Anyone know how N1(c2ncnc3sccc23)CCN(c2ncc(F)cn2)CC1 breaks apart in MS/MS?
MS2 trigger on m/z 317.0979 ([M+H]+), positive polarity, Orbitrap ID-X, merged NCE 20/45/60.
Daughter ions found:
strong (>30%): 178.043 [C8H8N3S+] 317.098 [C14H14FN6S+]
medium (5-30%): 140.062 [C6H7FN3+] 151.032 166.077 [C8H9FN3+]
weak (<5%): 44.049 [C2H6N+] 115.030 124.030 [C5H3FN3+] 135.001 [C6H3N2S+] 151.054 167.073 [C7H8FN4+] 204.059 [C10H10N3S+]
